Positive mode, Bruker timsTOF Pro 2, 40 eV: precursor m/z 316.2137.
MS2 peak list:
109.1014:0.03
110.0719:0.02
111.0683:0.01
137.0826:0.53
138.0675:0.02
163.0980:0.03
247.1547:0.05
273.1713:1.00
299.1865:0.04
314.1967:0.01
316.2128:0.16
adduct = [M+H]+
neutral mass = 315.2059
precursor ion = C17H26N5O+
fragments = 299.1865 C17H23N4O+; 273.1713 C15H21N4O+; 247.1547 C13H19N4O+; 137.0826 C6H9N4+
neutral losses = H3N (ammonia) to 299.1865
formula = C17H25N5O
rdbe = 8
groups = amide; secondary amine; piperazine; pyrimidine
name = N-[2-(piperazin-1-yl)pyrimidin-5-yl]bicyclo[2.2.2]octane-2-carboxamide
smiles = O=C(Nc1cnc(N2CCNCC2)nc1)C1CC2CCC1CC2
